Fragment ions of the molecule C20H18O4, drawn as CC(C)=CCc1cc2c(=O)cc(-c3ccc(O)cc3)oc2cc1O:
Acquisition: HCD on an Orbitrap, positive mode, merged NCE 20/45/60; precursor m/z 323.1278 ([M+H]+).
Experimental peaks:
mz,intensity,formula
267.0653,100,C16H11O4+
323.1280,97,C20H19O4+
167.0339,49,
121.0284,27,
239.0704,19,C15H11O3+
93.0334,18,C6H5O+
65.0386,17,C5H5+
268.0732,15,C16H12O4+
240.0783,14,C15H12O3+
149.0233,14,
145.0284,10,C9H5O2+
211.0756,9,C14H11O2+
95.0491,9,C6H7O+
111.0441,9,
183.0806,7,C13H11O+
68.9971,6,
122.0362,6,
197.0599,5,C13H9O2+
139.0390,4,
169.0649,4,C12H9O+
